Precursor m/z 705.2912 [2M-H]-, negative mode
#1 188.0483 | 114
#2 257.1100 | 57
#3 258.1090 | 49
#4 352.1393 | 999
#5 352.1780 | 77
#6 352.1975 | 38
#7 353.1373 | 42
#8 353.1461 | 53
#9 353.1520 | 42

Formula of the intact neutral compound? C18H19N5O3. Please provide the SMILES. Cc1[nH]c2ccnn2c(=O)c1CC(=O)N1CCC(Oc2ccncc2)C1. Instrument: Bruker timsTOF Pro 2. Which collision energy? 40 eV. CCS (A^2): 259.3.
